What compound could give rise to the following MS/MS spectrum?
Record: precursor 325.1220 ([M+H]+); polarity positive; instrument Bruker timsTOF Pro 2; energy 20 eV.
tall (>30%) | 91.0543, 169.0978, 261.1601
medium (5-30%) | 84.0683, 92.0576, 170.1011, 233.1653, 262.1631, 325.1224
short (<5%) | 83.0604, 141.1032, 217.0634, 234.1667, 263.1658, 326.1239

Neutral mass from [M+H]+: 325.1220 - 1.0073 = 324.1147 Da.
Even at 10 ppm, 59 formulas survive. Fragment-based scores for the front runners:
C13H14F2N6O2 +0.3 ppm, 53%
C15H20N2O4S +1.1 ppm, 86%
C12H21FN2O5S -2.5 ppm, 54%
C10H21ClN6O2S +3.7 ppm, 83%
C9H21N6O3PS +4.2 ppm, 83%
Rather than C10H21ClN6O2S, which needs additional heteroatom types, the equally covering C15H20N2O4S is selected (+1.1 ppm, RDBE 7).
Candidate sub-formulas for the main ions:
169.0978 C8H13N2O2+, loss of C7H8O2S
141.1032 C7H13N2O+, loss of C8H8O3S
91.0543 C7H7+, loss of C8H14N2O4S; benzyl/tropylium
84.0683 C4H8N2+, loss of C11H13O4S
Structural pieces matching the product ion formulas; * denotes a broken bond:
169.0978 *N1CCN(C2CCOC2=O)CC1
91.0543 *Cc1ccccc1
84.0683 *N1CCN(*)CC1
Structure: O=C1OCCC1N1CCN(S(=O)(=O)Cc2ccccc2)CC1 (C15H20N2O4S).
